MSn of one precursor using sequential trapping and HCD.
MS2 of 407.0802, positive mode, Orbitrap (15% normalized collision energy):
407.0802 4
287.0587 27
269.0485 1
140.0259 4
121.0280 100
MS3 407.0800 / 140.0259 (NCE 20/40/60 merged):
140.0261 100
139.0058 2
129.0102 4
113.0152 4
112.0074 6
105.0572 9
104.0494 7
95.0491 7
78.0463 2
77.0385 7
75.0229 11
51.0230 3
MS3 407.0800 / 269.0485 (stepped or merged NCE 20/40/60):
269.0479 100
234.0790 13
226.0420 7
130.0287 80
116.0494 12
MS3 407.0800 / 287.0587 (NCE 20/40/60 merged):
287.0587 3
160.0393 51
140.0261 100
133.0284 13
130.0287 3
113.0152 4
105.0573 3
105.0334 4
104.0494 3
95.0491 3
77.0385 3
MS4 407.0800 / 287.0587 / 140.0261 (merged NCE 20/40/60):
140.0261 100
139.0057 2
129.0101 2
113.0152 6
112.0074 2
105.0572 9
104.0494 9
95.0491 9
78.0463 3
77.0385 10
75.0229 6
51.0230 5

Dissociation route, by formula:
C22H16ClN2O4+, minus C15H9NO4 gives C7H7ClN+
C22H16ClN2O4+, minus C7H6O3 gives C15H10ClN2O+
C22H16ClN2O4+, minus C7H4O2 gives C15H12ClN2O2+, minus C8H5NO2 gives C7H7ClN+
1. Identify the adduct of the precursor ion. [M+H]+
2. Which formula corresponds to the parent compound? C22H15ClN2O4
3. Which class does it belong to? Benzene and substituted derivatives / Anilides
4. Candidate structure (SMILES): O=C(Nc1ccc(Cl)cc1CN1C(=O)c2ccccc2C1=O)c1ccccc1O
5. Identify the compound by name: CPPHA
